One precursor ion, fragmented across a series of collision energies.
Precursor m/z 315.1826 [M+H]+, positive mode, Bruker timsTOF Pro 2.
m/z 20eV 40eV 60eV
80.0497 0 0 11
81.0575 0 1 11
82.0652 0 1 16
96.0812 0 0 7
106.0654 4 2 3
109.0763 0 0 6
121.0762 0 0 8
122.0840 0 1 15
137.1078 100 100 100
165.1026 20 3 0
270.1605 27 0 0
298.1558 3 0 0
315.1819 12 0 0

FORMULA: C17H22N4O2
SMILES: Cc1nn(C)c(C)c1C(C)C(=O)NC(C(N)=O)c1ccccc1
